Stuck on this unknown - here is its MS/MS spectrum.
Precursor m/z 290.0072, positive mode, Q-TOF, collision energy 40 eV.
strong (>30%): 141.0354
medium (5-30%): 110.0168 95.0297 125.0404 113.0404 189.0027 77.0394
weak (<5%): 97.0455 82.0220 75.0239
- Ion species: [M+H]+
- Formula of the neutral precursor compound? C9H8FN3O3S2
- Proposed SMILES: COc1ccc(S(=O)(=O)Nc2nncs2)c(F)c1
